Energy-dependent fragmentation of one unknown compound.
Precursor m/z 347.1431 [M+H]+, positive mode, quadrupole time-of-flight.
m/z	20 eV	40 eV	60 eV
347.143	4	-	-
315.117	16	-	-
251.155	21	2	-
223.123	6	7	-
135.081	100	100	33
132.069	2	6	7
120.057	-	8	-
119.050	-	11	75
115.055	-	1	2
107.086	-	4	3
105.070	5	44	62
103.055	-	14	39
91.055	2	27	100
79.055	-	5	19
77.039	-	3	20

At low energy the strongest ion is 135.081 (C9H11O+), but at high energy 91.055 (C7H7+) outgrows it.
FORMULA: C18H22N2O3S
NAME: 2-[3-({[4-(methoxymethyl)phenyl]methyl}amino)phenyl]-1lambda6,2-thiazolidine-1,1-dione
SMILES: COCc1ccc(CNc2cccc(N3CCCS3(=O)=O)c2)cc1
